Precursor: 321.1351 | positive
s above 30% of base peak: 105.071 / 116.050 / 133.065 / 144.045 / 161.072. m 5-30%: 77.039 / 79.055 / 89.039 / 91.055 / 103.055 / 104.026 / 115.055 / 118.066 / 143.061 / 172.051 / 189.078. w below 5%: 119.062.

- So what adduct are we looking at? [M+H]+
- Neutral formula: C18H16N4O2
- Assign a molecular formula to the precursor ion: C18H17N4O2+
- Diagnostic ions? 91.055 = benzyl/tropylium, 77.039 = phenyl
- Which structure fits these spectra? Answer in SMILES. O=C(NC1c2ccccc2CC1O)c1ccccc1-n1ccnn1
- Instrument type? Bruker timsTOF Pro 2
- Collision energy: stepped 20/40/60 eV
- Collision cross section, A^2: 245.4
